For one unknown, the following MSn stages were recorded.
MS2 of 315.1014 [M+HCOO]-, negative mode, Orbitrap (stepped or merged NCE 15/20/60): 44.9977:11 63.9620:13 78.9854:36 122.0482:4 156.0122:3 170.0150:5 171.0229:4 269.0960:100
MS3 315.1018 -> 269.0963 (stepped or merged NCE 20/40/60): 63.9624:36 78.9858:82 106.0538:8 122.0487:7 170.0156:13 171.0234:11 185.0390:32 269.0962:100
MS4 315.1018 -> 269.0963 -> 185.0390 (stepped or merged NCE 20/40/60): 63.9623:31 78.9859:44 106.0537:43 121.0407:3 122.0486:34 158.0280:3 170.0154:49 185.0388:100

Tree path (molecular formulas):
C13H19N2O5S- -(CH2O2)-> C12H17N2O3S- -(C5H8O)-> C7H9N2O2S-
- Molecular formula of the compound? C12H18N2O3S
- Predicted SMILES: CS(=O)(=O)c1ccc(NCC2(O)CCCC2)nc1
